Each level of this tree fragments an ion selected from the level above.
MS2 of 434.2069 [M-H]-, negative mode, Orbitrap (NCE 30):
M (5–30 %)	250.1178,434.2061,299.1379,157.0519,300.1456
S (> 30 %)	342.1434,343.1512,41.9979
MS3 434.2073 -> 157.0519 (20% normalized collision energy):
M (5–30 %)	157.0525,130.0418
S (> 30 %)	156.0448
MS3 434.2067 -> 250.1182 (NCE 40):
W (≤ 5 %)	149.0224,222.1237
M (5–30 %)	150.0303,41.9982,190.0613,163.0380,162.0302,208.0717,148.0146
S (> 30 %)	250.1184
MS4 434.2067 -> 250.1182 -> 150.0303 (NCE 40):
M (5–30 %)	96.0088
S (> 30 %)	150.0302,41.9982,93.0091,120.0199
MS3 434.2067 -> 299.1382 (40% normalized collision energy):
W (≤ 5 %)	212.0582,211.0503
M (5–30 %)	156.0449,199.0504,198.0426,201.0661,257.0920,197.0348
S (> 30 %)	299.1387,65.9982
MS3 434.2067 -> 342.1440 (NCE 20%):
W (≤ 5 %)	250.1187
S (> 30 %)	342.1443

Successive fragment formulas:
C25H28N3O4- -(C13H12O)-> C12H16N3O3- -(C6H12O)-> C6H4N3O2-
C25H28N3O4- -(C8H9NO)-> C17H19N2O3-
C25H28N3O4- -(C7H8)-> C18H20N3O4-
{"formula": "C25H29N3O4", "smiles": "CC(C)OCCCN1CC2=C(C1=O)C(c1ccc(OCc3ccccc3)cc1)NC(=O)N2"}
